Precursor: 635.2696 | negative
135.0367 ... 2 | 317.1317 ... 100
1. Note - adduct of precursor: [2M-H]-
2. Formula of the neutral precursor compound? C17H19FN2O3
3. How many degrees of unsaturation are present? 9
4. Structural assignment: N#Cc1c(F)cccc1N1CCC(C2CCC(C(=O)O)O2)CC1
5. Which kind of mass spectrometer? Bruker timsTOF Pro 2
6. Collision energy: 20/40/60 eV combined
7. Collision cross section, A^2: 245.4
